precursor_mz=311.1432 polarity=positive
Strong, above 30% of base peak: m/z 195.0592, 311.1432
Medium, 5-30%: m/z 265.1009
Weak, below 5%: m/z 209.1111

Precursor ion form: [M+H]+. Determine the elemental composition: C15H22N2O3S. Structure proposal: CCOC(=O)C(C)(C)C(=O)Nc1nc2c(s1)CCCCC2. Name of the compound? ethyl 2-({4H,5H,6H,7H,8H-cyclohepta[d][1,3]thiazol-2-yl}carbamoyl)-2,2-dimethylacetate. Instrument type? Bruker timsTOF Pro 2. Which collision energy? 20 eV.
